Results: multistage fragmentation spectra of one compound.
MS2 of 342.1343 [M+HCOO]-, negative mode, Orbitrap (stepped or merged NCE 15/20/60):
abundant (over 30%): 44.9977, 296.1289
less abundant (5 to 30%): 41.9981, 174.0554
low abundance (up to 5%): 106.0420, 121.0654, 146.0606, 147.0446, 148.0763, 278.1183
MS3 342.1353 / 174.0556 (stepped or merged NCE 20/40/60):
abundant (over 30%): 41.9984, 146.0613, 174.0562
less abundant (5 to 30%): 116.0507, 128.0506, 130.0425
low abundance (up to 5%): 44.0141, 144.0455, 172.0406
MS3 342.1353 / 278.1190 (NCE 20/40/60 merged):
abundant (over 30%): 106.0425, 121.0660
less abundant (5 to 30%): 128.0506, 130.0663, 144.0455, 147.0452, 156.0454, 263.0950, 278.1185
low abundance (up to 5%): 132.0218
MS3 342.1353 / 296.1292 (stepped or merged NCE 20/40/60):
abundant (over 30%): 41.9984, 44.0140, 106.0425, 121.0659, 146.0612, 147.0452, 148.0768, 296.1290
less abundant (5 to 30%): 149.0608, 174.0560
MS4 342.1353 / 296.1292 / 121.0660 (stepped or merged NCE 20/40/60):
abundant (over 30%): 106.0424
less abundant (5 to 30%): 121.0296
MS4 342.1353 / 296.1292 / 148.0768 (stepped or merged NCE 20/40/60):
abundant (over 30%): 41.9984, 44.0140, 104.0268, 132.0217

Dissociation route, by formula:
C19H20NO5-, minus C9H12O3 gives C10H8NO2-
C19H20NO5-, minus CH4O3 gives C18H16NO2-
C19H20NO5-, minus CH2O2 gives C18H18NO3-, minus C10H9NO2 gives C8H9O-
C19H20NO5-, minus CH2O2 gives C18H18NO3-, minus C9H8O2 gives C9H10NO-
formula: C18H19NO3
smiles: COc1cccc(CC(=O)NC2c3ccccc3CC2O)c1
